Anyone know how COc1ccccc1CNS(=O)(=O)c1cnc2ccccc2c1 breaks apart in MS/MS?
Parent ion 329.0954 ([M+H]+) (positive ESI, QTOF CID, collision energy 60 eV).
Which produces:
Abundant [above 30% of base peak]:
91.0549, 121.0542
Less abundant [5-30%]:
130.0656, 118.0657, 129.0576, 107.0499, 136.0763, 77.0393, 103.0549, 93.0580, 117.0587, 128.0501
Low abundance [below 5%]:
146.0604, 109.0652, 120.0450, 102.0469
